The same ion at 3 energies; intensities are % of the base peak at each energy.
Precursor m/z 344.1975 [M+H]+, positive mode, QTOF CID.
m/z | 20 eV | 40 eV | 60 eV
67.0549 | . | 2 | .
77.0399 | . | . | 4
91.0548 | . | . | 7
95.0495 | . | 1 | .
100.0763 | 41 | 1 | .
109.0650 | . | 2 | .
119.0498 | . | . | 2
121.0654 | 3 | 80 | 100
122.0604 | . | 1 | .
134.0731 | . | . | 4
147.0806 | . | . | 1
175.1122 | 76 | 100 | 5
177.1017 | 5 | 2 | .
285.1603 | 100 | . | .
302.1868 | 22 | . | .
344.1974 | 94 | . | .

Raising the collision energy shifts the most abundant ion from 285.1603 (C17H21N2O2+) to 121.0654 (C8H9O+).
{"fragments": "302.1868 C17H24N3O2+, 285.1603 C17H21N2O2+, 175.1122 C12H15O+, 121.0654 C8H9O+, 100.0763 C5H10NO+", "formula": "C19H25N3O3", "smiles": "n1oc(C2(c3ccc(OC)cc3)CCCC2)nc1C(C)(C)NC(C)=O", "name": "N-(2-{5-[1-(4-methoxyphenyl)cyclopentyl]-1,2,4-oxadiazol-3-yl}propan-2-yl)acetamide"}
